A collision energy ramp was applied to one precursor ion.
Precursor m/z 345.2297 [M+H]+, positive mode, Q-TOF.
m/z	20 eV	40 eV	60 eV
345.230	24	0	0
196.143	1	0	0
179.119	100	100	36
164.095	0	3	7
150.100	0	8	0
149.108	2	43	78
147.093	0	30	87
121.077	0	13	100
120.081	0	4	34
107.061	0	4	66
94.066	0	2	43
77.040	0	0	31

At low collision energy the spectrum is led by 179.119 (C10H15N2O+); at high energy, 121.077 (C7H9N2+) takes over.
Annotated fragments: 179.119 C10H15N2O+, 149.108 C9H13N2+, 147.093 C9H11N2+, 121.077 C7H9N2+, 120.081 C8H10N+, 107.061 C6H7N2+
Formula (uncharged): C19H28N4O2
Tentative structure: COCCn1ncc2c1C(NC(=O)c1cc(CC(C)C)c[nH]1)CCC2
